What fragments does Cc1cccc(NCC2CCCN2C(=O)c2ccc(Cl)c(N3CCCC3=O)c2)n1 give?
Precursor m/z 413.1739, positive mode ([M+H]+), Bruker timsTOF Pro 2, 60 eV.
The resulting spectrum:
(92.050,5) (C6H6N+)
(158.060,100) (C10H8NO+)
(159.032,5)
(186.055,92) (C11H8NO2+)
(194.001,4) (C9H5ClNO2+)
(222.032,54) (C11H9ClNO2+)
(269.129,42) (C16H17N2O2+)
(359.187,19) (C22H23N4O+)
CCS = 197.6
